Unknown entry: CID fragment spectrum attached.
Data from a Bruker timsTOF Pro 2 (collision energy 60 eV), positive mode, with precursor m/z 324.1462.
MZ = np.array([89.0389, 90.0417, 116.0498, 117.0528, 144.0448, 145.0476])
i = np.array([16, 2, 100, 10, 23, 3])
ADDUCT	[M+H]+
FORMULA	C17H17N5O2
RDBE	12
SMILES	Cn1cc(N2CCC(NC(=O)c3ccc4cc[nH]c4c3)C2=O)cn1
